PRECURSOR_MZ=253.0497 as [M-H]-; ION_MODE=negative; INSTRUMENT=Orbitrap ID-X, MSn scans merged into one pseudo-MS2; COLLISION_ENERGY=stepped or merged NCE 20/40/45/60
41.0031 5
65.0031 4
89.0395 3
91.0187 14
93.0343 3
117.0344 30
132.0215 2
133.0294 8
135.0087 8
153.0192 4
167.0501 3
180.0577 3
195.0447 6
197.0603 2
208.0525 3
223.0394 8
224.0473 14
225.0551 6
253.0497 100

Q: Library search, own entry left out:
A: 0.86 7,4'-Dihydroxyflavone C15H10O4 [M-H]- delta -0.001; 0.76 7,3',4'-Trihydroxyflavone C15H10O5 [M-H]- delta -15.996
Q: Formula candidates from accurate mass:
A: C7H14N2O6S (-1.1 ppm), C10H19ClOS2 (+1.5 ppm), C15H10O4 (-3.7 ppm); 17 CHNOPSFCl formulas within 5 ppm
Q: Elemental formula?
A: C15H10O4
Q: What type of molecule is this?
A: Phenylpropanoids and polyketides > Aurone flavonoids
Q: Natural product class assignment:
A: Shikimates and Phenylpropanoids; Flavonoids; Aurones
Q: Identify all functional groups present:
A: ketone; phenol; benzene ring
Q: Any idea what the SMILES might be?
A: O=C1C(=Cc2ccc(O)cc2)Oc2cc(O)ccc21
Q: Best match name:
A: Hispidol
Q: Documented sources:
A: Retama raetam, Glycine max
